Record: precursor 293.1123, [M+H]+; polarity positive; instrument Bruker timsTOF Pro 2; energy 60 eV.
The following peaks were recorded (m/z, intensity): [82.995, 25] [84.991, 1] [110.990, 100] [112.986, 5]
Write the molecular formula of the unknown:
C15H17FN2OS
Best-matching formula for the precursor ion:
C15H18FN2OS+
Exercise: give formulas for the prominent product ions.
110.990 C5H3OS+; 82.995 C4H3S+
Structural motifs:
amide; tertiary amine; benzene ring; thiophene; aryl fluoride
Write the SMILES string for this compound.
CN(C)C(CNC(=O)c1ccsc1)c1cccc(F)c1
